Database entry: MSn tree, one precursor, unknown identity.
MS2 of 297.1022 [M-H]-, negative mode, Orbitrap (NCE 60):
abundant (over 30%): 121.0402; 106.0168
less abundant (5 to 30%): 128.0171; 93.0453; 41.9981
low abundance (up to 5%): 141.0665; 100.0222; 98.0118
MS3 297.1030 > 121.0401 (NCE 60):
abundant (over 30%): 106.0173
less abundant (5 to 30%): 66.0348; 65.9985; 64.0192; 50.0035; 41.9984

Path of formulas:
C12H17N4O3S- -(C6H12N2O2S)-> C6H5N2O-
formula	C12H18N4O3S
smiles	CNC(=O)c1ccsc1NC(=O)NC(C(N)=O)C(C)C
